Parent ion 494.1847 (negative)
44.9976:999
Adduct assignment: [M+HCOO]-
exact_mass_neutral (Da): 449.1863
Formula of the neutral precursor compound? C24H24FN5O3
Which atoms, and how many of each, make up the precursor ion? C25H25FN5O5-
In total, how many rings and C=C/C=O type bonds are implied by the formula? 15
Inferred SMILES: c1ccc(Cn2cnc3c(cnn3CCNC(=O)CCc3ccc(OC)cc3)c2=O)c(F)c1
Which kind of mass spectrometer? Orbitrap ID-X
Which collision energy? NCE 60
